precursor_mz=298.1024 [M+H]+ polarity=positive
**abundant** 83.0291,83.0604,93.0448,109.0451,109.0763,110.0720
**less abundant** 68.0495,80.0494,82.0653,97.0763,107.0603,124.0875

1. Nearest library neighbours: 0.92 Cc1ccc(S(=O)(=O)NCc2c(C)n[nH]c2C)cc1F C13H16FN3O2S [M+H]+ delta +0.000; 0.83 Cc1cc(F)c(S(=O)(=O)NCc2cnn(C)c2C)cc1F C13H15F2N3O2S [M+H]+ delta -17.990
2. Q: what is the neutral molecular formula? C13H16FN3O2S
3. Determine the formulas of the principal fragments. 109.0763 C6H9N2+, 109.0451 C7H6F+, 93.0448 C5H5N2+
4. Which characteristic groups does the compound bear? sulfonamide, benzene ring, pyrazole, aryl fluoride
5. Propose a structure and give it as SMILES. Fc1ccc(S(=O)(=O)NCc2cn(C)nc2C)c(C)c1
6. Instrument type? Bruker timsTOF Pro 2
7. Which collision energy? 60 eV
8. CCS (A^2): 167.6
